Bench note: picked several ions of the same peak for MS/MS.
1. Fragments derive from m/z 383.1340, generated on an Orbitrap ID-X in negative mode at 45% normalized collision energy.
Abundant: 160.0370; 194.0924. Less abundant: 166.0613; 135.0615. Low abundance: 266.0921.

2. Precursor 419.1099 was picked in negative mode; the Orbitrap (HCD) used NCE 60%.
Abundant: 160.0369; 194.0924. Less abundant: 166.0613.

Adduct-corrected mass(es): 384.1413 from 383.1340 as [M-H]-, 384.1405 from 419.1099 as [M+Cl]-.
{"formula": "C17H19F3N4O3", "smiles": "CN1C(=O)NC2(CCN(CC(=O)Nc3ccccc3C(F)(F)F)CC2)C1=O"}
